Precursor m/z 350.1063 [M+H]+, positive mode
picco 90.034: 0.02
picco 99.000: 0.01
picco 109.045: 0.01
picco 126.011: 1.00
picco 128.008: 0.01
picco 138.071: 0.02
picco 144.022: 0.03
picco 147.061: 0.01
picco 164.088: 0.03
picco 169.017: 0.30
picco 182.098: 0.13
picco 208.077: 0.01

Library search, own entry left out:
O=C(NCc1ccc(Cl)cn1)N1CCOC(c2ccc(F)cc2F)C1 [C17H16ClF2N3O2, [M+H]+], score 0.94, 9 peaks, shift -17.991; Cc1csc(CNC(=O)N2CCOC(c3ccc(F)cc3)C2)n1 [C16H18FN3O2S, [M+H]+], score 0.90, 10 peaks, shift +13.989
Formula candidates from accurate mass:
C17H17ClFN3O2 (-0.9 ppm), C9H19Cl2F2N7O (-1.7 ppm), C17H19NO5S (+1.8 ppm), C11H19ClF3N3O4 (-7.4 ppm); 84 CHNOPSFCl formulas within 10 ppm
What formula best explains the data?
C17H17ClFN3O2
What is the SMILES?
O=C(NCc1ccc(Cl)cn1)N1CCOC(c2cccc(F)c2)C1
Instrument:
Bruker timsTOF Pro 2
Energy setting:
40 eV
CCS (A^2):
181.5
